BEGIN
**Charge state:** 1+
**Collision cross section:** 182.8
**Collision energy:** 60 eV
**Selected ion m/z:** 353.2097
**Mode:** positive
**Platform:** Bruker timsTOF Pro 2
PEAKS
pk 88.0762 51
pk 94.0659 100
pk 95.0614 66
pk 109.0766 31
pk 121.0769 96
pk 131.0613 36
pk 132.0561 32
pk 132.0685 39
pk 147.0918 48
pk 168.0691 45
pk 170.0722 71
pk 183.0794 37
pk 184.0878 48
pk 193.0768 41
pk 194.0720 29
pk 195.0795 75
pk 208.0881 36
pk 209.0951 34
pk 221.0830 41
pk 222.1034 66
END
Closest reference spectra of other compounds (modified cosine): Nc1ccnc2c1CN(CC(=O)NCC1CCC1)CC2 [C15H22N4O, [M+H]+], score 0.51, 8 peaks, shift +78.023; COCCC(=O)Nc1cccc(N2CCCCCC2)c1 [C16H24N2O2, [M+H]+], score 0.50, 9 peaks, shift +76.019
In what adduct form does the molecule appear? [M+H]+
Predicted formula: C19H24N6O
Give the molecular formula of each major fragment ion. 170.0722 C10H8N3+; 121.0769 C7H9N2+; 95.0614 C5H7N2+
Structure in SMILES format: N#Cc1ncccc1N1CCCC(c2[nH]ncc2CN2CCOCC2)C1
